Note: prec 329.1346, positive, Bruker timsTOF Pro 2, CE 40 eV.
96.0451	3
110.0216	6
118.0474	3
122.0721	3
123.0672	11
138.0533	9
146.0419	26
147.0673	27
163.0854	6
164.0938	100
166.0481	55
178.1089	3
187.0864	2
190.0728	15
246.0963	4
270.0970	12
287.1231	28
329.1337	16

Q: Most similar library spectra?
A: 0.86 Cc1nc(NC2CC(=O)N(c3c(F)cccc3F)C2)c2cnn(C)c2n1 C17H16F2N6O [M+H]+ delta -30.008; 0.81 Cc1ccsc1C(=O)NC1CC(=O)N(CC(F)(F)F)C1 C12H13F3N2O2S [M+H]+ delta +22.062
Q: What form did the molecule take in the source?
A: [M+H]+
Q: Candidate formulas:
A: C7H17F5N6O3 (-2.8 ppm), C15H16N6O3 (-3.2 ppm), C13H15F3N6O (+4.2 ppm), C8H22ClN8O2P (-5.7 ppm), C12H23ClF2N4S (-8.2 ppm); 58 CHNOPSFCl formulas within 10 ppm
Q: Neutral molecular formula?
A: C13H15F3N6O
Q: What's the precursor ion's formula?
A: C13H16F3N6O+
Q: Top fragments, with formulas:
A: 287.1231 C11H14F3N6+, 270.0970 C11H11F3N5+, 166.0481 C6H7F3NO+, 146.0419 C6H6F2NO+, 138.0533 C5H7F3N+, 110.0216 C3H3F3N+, 96.0451 C5H6NO+
Q: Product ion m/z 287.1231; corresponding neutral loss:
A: C2H2O
Q: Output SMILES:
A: Cc1nc(NC2CC(=O)N(CC(F)(F)F)C2)c2cnn(C)c2n1
